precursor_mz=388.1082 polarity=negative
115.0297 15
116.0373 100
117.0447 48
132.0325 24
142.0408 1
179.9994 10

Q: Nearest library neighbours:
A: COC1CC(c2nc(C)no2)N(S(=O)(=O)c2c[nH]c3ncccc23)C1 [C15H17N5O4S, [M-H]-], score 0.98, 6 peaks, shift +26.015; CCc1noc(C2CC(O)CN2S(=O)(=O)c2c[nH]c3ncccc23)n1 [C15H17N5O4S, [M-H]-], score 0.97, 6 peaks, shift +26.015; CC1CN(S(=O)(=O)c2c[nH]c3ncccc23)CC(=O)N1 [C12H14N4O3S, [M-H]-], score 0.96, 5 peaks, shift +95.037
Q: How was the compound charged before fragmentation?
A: [M-H]-
Q: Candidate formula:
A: C17H19N5O4S
Q: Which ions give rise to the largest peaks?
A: 117.0447 C7H5N2-, 115.0297 C7H3N2-
Q: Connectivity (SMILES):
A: c1(C2CC2)noc(C2CC(OC)CN2S(=O)(=O)c2c[nH]c3ncccc23)n1
Q: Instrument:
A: Bruker timsTOF Pro 2
Q: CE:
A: 60 eV
Q: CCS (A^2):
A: 187.7
